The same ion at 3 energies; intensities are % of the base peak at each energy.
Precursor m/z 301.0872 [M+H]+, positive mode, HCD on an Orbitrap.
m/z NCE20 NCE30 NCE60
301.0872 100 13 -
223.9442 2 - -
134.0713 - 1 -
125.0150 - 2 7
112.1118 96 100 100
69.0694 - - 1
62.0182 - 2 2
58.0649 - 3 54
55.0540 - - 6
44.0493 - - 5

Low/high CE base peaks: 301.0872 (C14H19Cl2N2O+) / 112.1118 (C7H14N+).
Q: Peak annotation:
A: 112.1118 C7H14N+; 58.0649 C3H8N+
Q: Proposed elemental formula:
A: C14H18Cl2N2O
Q: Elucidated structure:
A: O=C(CN1CCCCCC1)Nc1cc(Cl)ccc1Cl
